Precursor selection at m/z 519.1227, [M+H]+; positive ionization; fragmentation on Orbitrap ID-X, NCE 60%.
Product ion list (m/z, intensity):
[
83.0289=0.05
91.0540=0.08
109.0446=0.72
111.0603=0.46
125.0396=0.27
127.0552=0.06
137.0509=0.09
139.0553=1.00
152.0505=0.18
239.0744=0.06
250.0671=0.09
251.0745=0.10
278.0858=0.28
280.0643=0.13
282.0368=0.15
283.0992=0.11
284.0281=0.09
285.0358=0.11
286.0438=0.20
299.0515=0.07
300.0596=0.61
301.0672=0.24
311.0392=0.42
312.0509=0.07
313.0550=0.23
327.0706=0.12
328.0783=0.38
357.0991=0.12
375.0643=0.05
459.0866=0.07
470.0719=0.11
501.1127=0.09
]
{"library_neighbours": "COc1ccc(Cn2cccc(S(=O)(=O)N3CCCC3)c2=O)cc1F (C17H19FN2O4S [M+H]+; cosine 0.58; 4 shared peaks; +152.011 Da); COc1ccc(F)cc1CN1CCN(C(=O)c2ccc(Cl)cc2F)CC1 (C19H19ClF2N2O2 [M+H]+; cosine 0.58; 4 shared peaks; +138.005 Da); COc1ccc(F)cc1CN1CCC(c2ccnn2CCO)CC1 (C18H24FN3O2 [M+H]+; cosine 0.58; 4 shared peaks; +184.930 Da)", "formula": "C27H20ClFN4O4", "diagnostic_ions": "109.0446 = fluorobenzyl", "rdbe": "19", "class": "Organoheterocyclic compounds / Benzazepines", "name": "Alisertib", "smiles": "c1(OC)cccc(F)c1C1=NCc2cnc(Nc3ccc(C(=O)O)c(OC)c3)nc2-c2ccc(Cl)cc21"}
